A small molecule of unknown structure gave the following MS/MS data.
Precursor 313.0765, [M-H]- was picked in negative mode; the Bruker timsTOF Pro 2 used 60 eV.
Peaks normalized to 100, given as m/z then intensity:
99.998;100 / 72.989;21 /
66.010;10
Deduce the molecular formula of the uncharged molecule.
C15H14N4O2S
Write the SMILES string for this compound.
COc1ccc2ccccc2c1CNC(=O)Nc1nncs1
So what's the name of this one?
1-[(2-methoxynaphthalen-1-yl)methyl]-3-(1,3,4-thiadiazol-2-yl)urea
